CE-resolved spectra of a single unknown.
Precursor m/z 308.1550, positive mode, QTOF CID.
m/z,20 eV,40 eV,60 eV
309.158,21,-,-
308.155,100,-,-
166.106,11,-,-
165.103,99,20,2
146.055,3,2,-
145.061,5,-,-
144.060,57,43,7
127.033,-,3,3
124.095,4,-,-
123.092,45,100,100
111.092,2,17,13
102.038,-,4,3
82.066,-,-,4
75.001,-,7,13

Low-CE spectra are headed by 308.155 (C14H22N5OS+); high-CE spectra are headed by 123.092 (C7H11N2+).
Adduct	[M+H]+
Fragments	165.103 C9H13N2O+; 144.060 C5H10N3S+; 123.092 C7H11N2+; 111.092 C6H11N2+
Formula	C14H21N5OS
Smiles	c1(CCC(=O)Nc2nnc(C(C)C)s2)c(C)nn(C)c1C
Name	N-[5-(propan-2-yl)-1,3,4-thiadiazol-2-yl]-3-(1,3,5-trimethyl-1H-pyrazol-4-yl)propanamide
